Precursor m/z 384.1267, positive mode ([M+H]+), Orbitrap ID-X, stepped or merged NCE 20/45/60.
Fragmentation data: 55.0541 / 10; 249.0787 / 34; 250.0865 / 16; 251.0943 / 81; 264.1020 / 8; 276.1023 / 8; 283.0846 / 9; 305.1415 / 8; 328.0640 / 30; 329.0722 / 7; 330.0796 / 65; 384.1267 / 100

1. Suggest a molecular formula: C21H21NO4S
2. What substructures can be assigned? benzene ring; pyridine
3. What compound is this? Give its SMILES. Cn1cc(-c2cc(S(C)(=O)=O)ccc2OCC2CC2)c2ccccc2c1=O
4. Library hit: Trotabresib
